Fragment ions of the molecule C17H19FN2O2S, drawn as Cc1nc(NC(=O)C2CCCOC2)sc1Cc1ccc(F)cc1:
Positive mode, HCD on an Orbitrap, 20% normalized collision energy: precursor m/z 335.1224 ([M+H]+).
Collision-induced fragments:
mz:85.065 int:24 C5H9O+; mz:113.060 int:42 C6H9O2+; mz:223.070 int:793 C11H12FN2S+; mz:235.070 int:179 C12H12FN2S+
mz:249.050 int:29 C12H10FN2OS+; mz:335.123 int:999 C17H20FN2O2S+
